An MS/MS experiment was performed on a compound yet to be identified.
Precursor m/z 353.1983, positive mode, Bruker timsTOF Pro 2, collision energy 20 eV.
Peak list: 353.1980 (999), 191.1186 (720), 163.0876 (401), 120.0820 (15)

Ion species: [M+H]+. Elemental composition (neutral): C20H24N4O2. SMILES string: Cc1cccnc1CCNC(=O)N1CC2CC(C1)c1cccc(=O)n1C2.
